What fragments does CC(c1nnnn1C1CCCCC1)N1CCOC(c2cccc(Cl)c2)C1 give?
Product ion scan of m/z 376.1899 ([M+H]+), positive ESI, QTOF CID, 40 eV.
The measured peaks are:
181.060:8 189.116:12 196.056:12 206.077:11 224.083:100 314.189:3 328.101:3
